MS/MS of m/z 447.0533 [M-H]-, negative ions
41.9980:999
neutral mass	448.0608
formula	C19H17ClN4O5S
fragments	41.9980 CNO-
rdbe	13
smiles	CCN1C(=O)COc2ccc(-c3noc(CNS(=O)(=O)c4ccc(Cl)cc4)n3)cc21
instrument	Orbitrap ID-X
collision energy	60% (normalized)
